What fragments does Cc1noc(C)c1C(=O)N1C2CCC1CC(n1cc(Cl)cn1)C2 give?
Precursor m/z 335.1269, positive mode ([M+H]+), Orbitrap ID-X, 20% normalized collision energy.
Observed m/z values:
- Strong, over 30%: 124.0390 [C6H6NO2+], 233.1283 [C13H17N2O2+], 335.1266 [C16H20ClN4O2+]
- Medium, 5 to 30%: 110.0961 [C7H12N+]
- Weak, up to 5%: 82.0285 [C4H4NO+], 212.0948 [C10H15ClN3+], 238.0740 [C11H13ClN3O+]
